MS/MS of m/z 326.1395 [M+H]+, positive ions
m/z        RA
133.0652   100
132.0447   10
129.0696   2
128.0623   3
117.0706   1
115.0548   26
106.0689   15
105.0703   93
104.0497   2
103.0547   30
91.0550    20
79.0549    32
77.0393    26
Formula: C19H19NO4
Precursor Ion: C19H20NO4+
Fragments: 133.0652 C9H9O+; 105.0703 C8H9+; 79.0549 C6H7+
Smiles: O=C(O)Cc1ccccc1NC(=O)CC1OCCc2ccccc21
Instrument: Bruker timsTOF Pro 2
Collision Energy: 60 eV
Ccs: 172.6
